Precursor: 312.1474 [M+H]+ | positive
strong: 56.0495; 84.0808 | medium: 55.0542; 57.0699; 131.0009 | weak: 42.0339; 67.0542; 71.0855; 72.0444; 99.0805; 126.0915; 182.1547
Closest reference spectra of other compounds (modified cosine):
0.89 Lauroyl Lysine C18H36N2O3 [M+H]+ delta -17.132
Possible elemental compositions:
C15H22ClN3O2 (+0.2 ppm), C10H19F2N5O4 (-1.2 ppm), C11H23FN3O4P (-2.9 ppm), C12H23ClFN3O3 (-3.5 ppm), C13H21N5O2S (-4.7 ppm); 12 CHNOPSFCl formulas within 5 ppm
What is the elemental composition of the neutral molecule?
C15H22ClN3O2
Which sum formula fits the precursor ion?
C15H23ClN3O2+
Translate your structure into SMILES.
CC(C)(C)CC(=O)N1CCC(Oc2ncc(Cl)cn2)CC1
Which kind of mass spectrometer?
Orbitrap ID-X
Collision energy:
NCE 60
